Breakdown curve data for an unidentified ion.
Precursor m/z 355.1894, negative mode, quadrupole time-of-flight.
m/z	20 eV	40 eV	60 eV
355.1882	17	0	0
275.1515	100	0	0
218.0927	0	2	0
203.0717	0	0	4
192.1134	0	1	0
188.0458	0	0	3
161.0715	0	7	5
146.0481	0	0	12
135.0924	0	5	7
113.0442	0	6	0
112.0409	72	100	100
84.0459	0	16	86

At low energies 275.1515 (C14H19N4O2-) dominates the spectrum; 112.0409 (C5H6NO2-) does so at high energies.
1. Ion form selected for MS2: [M-H]-
2. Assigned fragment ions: 275.1515 C14H19N4O2-, 112.0409 C5H6NO2-, 84.0459 C4H6NO-
3. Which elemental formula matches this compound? C18H24N6O2
4. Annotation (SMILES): Cc1c(C2C(C(=O)N(C)Cc3ncc[nH]3)CC(=O)N2C2CC2)cnn1C
